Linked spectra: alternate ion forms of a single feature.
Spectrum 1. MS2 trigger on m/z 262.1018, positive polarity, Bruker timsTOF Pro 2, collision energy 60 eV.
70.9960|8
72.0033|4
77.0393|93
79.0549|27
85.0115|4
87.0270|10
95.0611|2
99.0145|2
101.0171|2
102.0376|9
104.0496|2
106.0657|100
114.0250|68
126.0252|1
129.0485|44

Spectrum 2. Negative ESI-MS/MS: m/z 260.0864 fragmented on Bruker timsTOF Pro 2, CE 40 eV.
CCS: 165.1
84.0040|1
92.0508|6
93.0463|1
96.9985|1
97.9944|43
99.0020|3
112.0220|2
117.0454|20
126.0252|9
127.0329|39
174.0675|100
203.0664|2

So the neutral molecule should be 261.0945 from 262.1018 as [M+H]+, 261.0937 from 260.0864 as [M-H]-.
- Suggest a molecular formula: C13H15N3OS
- Identify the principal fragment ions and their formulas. from the [M+H]+ precursor, 129.0485 C5H9N2S+; 114.0250 C4H6N2S+; 106.0657 C7H8N+; 79.0549 C6H7+; 77.0393 C6H5+
- Top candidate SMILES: c1(NC(=O)CNc2ccccc2)nc(CC)cs1
